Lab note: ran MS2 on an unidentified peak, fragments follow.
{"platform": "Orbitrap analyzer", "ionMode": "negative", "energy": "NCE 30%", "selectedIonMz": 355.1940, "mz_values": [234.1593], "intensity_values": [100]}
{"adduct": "[M-H]-", "neutral_mass": "356.2012", "precursor_ion": "C20H24FN4O-", "formula": "C20H25FN4O", "rdbe": "10", "groups": "amide; benzene ring; pyrazole; aryl fluoride", "smiles": "CCC(C)(C)C1CCc2[nH]nc(C(=O)NN=Cc3ccc(F)cc3)c2C1"}
